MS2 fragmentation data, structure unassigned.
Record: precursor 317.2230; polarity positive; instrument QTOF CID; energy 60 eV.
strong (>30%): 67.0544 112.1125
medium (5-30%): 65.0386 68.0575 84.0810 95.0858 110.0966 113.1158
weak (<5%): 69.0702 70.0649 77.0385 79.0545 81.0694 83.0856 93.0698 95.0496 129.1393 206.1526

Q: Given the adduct [M+H]+, what is the neutral mass? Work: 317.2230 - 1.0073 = 316.2157 Da.
Formula: C19H28N2O2, +2.0 ppm, RDBE 7 (one of 12 candidates at 10 ppm).
Explained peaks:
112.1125 C7H14N+, loss of C12H15NO2
95.0858 C7H11+, loss of C12H18N2O2
84.0810 C5H10N+, loss of C14H19NO2
67.0544 C5H7+, loss of C14H22N2O2
65.0386 C5H5+, loss of C14H24N2O2
Structural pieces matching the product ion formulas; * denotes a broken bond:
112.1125 *CC1CCCCN(*)C1
What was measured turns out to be C1CCCN(C(=O)C2CC=CC2)CC1CNC(=O)C1CC=CC1, i.e. C19H28N2O2.
